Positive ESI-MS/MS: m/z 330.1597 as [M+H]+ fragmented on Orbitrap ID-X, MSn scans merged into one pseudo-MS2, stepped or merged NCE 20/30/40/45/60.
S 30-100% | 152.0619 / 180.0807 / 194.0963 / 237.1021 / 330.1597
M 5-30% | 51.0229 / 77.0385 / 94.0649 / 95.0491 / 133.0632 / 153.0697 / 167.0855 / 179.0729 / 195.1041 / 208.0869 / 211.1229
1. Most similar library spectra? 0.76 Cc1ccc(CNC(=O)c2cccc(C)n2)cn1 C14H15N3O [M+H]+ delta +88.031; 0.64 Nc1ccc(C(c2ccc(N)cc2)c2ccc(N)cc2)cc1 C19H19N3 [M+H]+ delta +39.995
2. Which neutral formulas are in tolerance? C21H19N3O (-1.2 ppm), C8H24ClN9OS (+3.4 ppm), C8H18F3N9O2 (-3.4 ppm); 22 CHNOPSFCl formulas within 5 ppm
3. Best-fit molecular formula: C21H19N3O
4. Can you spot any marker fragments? 77.0385 = phenyl
5. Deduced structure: CC(=NNC(=O)Nc1ccccc1)c1ccc(-c2ccccc2)cc1
